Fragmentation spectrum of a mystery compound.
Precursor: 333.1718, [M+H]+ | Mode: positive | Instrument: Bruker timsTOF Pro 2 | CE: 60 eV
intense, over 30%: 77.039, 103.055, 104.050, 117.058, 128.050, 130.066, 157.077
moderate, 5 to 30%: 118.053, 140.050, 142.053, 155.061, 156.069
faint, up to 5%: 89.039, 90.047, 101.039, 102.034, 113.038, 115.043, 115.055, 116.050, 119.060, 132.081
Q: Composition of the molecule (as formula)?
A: C20H20N4O
Q: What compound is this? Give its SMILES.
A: NC(=O)C1Cc2ccccc2CN1Cc1cnn(-c2ccccc2)c1
Q: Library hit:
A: (3S)-2-[(1-phenyl-1H-pyrazol-4-yl)methyl]-1,2,3,4-tetrahydroisoquinoline-3-carboxamide
